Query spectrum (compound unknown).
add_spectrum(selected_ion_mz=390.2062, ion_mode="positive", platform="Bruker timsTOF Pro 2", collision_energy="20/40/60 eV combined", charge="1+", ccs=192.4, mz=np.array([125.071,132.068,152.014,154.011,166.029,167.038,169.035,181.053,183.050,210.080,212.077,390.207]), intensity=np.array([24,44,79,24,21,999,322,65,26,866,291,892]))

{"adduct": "[M+H]+", "neutral_mass": "389.1982", "formula": "C20H28ClN5O", "rdbe": "9", "smiles": "CCn1nccc1C1OCCCC1CN1CCC(c2ncc(Cl)cn2)CC1"}
